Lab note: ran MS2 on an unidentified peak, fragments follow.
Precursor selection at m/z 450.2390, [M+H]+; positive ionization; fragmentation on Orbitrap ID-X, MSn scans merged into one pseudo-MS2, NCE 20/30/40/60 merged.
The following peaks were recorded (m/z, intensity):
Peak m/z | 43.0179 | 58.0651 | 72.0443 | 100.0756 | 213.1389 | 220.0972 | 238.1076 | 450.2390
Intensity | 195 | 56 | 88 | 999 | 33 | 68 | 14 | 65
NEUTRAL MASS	449.2315
PRECURSOR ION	C26H32N3O4+
FORMULA	C26H31N3O4
SMILES	c1ccc2c(c1)N(C1CCN(C(=O)c3ccc(OCCCNC(C)=O)cc3)CC1)C(=O)CC2
